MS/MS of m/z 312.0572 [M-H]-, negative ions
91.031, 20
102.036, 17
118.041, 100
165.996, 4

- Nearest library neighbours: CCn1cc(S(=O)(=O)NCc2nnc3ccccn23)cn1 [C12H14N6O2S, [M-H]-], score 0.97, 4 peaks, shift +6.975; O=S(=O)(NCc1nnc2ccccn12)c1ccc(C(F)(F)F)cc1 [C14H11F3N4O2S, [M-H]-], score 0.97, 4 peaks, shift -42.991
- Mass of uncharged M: 313.0633
- Which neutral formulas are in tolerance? C9H6F3N9O (-0.8 ppm), C14H11N5O2S (+3.6 ppm), C11H15ClF3N3S (+5.6 ppm), C7H11F3N7O2P (-6.1 ppm); 65 CHNOPSFCl formulas within 10 ppm
- Based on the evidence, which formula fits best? C14H11N5O2S
- Molecular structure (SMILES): N#Cc1ccc(S(=O)(=O)NCc2nnc3ccccn23)cc1
- Instrument: Bruker timsTOF Pro 2
- Collision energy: 40 eV
- Collision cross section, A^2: 168.9
